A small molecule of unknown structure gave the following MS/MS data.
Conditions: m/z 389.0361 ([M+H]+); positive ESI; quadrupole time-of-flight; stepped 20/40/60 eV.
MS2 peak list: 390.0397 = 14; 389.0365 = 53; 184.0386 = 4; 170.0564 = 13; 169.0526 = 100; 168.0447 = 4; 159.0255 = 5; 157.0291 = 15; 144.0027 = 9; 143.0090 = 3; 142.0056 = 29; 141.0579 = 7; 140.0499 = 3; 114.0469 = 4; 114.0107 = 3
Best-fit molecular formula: C18H13ClN2O4S. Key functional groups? lactam; methoxy; aniline nitrogen; sulfonamide; benzene ring; aryl chloride. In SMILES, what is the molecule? COc1ccc(NS(=O)(=O)c2ccc3c4c(cccc24)C(=O)N3)cc1Cl.
